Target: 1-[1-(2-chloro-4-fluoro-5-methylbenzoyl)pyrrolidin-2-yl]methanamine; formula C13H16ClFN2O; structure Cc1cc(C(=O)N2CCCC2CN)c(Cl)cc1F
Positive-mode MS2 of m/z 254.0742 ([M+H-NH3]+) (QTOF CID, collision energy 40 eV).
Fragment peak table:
- 143.0058 <23> [C7H5ClF+]
- 157.0214 <2>
- 171.0011 <100> [C8H5ClFO+]
- 184.0335 <7> [C9H8ClFN+]
CCS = 151.1
